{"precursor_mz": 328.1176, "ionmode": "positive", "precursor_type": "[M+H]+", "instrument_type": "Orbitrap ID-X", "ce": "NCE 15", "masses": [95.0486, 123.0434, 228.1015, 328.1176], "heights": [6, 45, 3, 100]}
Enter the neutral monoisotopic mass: 327.1107. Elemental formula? C18H17NO5. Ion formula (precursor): C18H18NO5+. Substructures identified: carboxylic acid, lactam, methoxy, benzene ring. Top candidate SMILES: COc1ccccc1Oc1ccc(N2CC(C(=O)O)CC2=O)cc1.
